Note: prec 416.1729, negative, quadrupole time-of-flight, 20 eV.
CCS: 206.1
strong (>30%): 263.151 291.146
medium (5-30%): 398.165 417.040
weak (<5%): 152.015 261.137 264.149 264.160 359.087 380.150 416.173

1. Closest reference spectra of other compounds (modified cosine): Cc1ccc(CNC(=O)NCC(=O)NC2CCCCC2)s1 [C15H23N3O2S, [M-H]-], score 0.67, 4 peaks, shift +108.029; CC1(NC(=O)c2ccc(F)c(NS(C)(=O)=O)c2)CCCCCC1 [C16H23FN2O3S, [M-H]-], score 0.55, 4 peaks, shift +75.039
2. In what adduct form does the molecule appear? [M-H]-
3. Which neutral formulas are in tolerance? C15H33ClN3O6P (+1.5 ppm), C20H24FN5O4 (-2.5 ppm), C19H31NO7S (-4.7 ppm), C15H28ClN9OS (-5.8 ppm), C14H30F2N5O3PS (+6.4 ppm); 116 CHNOPSFCl formulas within 10 ppm
4. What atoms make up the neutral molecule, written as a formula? C20H24FN5O4
5. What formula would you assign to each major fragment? 398.165 C20H21FN5O3-, 263.151 C13H19N4O2-
6. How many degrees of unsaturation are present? 11
7. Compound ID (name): 4-(3-{1-[(2-fluoro-6-nitrophenyl)methyl]piperidin-3-yl}-1H-pyrazole-4-carbonyl)morpholine
8. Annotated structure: c1cc(F)c(CN2CCCC(c3n[nH]cc3C(=O)N3CCOCC3)C2)c([N+](=O)[O-])c1
